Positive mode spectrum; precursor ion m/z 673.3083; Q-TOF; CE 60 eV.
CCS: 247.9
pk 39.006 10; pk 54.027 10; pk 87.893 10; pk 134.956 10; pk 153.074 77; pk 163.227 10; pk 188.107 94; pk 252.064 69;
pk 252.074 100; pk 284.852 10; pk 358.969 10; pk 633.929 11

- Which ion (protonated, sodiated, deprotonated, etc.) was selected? [2M+H]+
- Which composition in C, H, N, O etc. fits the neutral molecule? C17H24N2O3S
- Report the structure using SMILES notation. O=C(NCCS(=O)(=O)NCC1CCC1)C1CC1c1ccccc1
